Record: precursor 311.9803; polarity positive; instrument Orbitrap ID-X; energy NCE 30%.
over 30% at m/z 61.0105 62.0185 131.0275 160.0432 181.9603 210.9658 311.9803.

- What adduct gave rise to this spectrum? [M+H]+
- Computed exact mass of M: 310.9728
- Major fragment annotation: 181.9603 C7H5BrN+; 131.0275 C4H7N2OS+; 62.0185 C2H6S+; 61.0105 C2H5S+
- Top-ranked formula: C11H10BrN3OS
- How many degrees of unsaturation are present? 8
- Give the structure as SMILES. CC1SC(NN=Cc2cccc(Br)c2)=NC1=O
